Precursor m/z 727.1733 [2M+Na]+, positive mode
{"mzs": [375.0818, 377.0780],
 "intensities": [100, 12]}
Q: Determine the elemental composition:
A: C16H20N2O3S2
Q: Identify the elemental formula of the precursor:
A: C32H40N4NaO6S4+
Q: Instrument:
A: Bruker timsTOF Pro 2
Q: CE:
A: 20/40/60 eV combined
Q: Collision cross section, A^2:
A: 268.5
